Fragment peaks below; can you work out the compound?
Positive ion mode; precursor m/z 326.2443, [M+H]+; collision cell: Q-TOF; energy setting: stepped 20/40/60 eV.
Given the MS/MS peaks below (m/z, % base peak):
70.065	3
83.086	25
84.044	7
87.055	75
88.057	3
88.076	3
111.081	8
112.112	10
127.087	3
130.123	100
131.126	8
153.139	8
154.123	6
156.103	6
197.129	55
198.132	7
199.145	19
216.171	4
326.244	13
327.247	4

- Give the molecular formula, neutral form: C17H31N3O3
- SMILES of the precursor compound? C(CNC(=O)N1CC(C)OC(CC)C1)NC(=O)CC1CCCC1
